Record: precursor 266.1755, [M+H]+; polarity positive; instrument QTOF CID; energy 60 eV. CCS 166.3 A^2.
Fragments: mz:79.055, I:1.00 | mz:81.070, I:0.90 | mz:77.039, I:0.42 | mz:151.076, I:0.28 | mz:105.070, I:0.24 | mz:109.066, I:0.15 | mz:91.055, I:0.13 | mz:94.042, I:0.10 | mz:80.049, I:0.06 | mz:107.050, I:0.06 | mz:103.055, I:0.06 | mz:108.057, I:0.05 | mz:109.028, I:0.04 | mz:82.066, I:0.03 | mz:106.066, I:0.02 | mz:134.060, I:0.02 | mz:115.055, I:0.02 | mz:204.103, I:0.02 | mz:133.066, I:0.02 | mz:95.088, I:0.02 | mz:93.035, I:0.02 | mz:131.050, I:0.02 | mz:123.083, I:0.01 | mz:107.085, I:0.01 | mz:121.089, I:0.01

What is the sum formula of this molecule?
C15H23NO3
Name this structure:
N-[(1-hydroxycyclobutyl)methyl]-N,2-dimethyl-5-(propan-2-yl)furan-3-carboxamide
Structure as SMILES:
Cc1oc(C(C)C)cc1C(=O)N(C)CC1(O)CCC1
